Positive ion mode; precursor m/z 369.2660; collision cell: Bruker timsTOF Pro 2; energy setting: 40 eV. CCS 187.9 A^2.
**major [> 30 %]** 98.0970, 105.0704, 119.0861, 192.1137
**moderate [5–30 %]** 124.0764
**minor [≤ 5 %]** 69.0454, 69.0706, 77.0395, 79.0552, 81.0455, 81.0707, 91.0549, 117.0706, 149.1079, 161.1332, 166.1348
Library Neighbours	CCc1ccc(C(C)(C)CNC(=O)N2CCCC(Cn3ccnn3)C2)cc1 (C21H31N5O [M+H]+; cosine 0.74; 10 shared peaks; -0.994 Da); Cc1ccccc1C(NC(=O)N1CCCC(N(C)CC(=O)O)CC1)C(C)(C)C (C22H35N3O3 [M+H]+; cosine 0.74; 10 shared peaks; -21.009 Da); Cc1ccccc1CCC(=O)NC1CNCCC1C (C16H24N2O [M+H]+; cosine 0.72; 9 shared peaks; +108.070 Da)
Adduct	[M+H]+
Candidate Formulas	C22H32N4O (+3.0 ppm), C18H38ClFN2O2 (-5.1 ppm), C15H29FN10 (+7.2 ppm), C15H37N4O4P (+9.5 ppm); 23 CHNOPSFCl formulas within 10 ppm
Formula	C22H32N4O
Rdbe	9
Smiles	Cc1cccc(C(NC(=O)N2CCC(Cn3cccn3)CC2)C(C)(C)C)c1
